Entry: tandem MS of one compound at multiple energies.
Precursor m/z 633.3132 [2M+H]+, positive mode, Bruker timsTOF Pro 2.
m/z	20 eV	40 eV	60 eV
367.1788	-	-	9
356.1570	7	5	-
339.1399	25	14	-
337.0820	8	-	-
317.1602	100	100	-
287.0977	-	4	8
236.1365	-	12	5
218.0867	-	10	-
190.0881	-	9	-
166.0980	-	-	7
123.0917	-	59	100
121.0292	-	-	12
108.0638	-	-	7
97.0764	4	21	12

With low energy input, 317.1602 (C16H21N4O3+) is the prominent product ion; with high energy input, 123.0917 (C7H11N2+) is.
1. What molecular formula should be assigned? C16H20N4O3
2. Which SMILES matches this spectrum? Cc1c(C(C)NC(=O)NCc2ccc3c(c2)OCO3)cnn1C
3. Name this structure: 3-[(1,3-dioxaindan-5-yl)methyl]-1-[1-(1,5-dimethyl-1H-pyrazol-4-yl)ethyl]urea
